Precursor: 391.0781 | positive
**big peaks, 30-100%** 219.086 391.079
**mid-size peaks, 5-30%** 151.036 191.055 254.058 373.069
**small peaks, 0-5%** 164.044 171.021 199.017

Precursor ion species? [M+H]+
Theoretical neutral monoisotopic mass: 390.0707
Which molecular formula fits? C15H14ClF3N4O3
Fragmentation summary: 373.069 C15H13ClF3N4O2+; 254.058 C12H13ClNO3+; 219.086 C8H10F3N4+; 191.055 C6H6F3N4+
Candidate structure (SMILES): O=C(O)c1ccc(OCCN2CCn3c(nnc3C(F)(F)F)C2)c(Cl)c1
Which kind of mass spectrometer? Bruker timsTOF Pro 2
Collision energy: stepped 20/40/60 eV
Collision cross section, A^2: 180.6
